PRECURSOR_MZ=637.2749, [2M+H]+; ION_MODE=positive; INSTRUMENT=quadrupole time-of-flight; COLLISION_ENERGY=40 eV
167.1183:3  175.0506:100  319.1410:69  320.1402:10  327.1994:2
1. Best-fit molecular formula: C15H18N4O4
2. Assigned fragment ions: 175.0506 C9H7N2O2+
3. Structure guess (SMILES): N(C)C(=O)C1CN(C(=O)c2cn(C)nc2-c2ccoc2)CCO1
